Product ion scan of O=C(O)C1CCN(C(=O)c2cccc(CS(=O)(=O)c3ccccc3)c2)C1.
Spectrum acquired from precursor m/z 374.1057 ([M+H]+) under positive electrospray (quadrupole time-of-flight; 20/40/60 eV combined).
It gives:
{259.0433 : 1.00 C14H11O3S+; 374.1060 : 0.66 C19H20NO5S+; 119.0496 : 0.52 C8H7O+; 118.0417 : 0.32 C8H6O+; 91.0545 : 0.30 C7H7+; 90.0468 : 0.21 C7H6+; 356.0967 : 0.08 C19H18NO4S+; 232.0973 : 0.07 C13H14NO3+; 89.0390 : 0.05 C7H5+; 214.0870 : 0.05 C13H12NO2+; 133.0288 : 0.04; 233.1041 : 0.04 C13H15NO3+}
